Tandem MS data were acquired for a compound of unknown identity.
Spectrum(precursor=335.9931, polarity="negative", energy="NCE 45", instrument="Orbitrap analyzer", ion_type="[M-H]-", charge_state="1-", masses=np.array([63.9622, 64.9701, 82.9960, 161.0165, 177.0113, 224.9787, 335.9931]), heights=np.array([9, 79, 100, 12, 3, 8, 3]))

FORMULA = C15H12ClNO2S2
RDBE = 10
GROUPS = sulfonamide; benzene ring; thiophene; aryl chloride
SMILES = S(=O)(=O)(NCc1cccs1)c1ccc(Cl)c2ccccc12
